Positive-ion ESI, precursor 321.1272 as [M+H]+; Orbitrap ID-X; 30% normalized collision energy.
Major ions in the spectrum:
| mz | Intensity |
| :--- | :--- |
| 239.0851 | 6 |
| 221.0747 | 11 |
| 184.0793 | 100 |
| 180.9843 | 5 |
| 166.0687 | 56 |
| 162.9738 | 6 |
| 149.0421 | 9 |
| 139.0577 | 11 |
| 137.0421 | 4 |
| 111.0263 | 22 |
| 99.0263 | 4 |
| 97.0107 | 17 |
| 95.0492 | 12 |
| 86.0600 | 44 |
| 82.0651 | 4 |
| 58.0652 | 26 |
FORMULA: C16H20N2O3S
SMILES: CC1CN(C(=O)NCCc2ccco2)CC(c2ccsc2)O1
